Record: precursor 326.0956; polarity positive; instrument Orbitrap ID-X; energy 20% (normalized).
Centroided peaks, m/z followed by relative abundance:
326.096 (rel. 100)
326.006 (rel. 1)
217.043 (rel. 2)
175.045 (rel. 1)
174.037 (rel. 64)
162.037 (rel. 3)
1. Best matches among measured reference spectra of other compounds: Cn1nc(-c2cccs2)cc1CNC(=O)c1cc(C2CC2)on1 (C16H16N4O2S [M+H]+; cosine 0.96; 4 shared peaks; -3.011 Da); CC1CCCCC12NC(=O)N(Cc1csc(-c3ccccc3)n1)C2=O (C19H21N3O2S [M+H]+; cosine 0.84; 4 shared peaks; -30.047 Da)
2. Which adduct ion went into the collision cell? [M+H]+
3. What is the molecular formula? C17H15N3O2S
4. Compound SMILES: O=C(NCc1cccnc1-c1cccs1)c1cc(C2CC2)on1
